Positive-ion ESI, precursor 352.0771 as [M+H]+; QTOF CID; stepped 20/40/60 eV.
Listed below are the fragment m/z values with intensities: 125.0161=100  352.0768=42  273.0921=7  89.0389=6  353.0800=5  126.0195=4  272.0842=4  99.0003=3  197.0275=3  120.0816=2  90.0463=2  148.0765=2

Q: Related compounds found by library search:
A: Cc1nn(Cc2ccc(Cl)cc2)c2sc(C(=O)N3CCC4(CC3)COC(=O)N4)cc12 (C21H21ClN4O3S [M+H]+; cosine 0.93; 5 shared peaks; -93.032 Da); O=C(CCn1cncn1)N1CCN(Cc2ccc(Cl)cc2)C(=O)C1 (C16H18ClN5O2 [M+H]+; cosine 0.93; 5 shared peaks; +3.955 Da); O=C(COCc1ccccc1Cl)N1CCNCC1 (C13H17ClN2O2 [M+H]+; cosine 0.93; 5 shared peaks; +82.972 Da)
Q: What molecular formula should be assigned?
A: C17H18ClNO3S
Q: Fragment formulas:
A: 272.0842 C16H15ClNO+, 125.0161 C7H6Cl+, 89.0389 C7H5+
Q: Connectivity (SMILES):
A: CN(Cc1ccc(Cl)cc1)C(=O)c1ccc(CS(C)(=O)=O)cc1
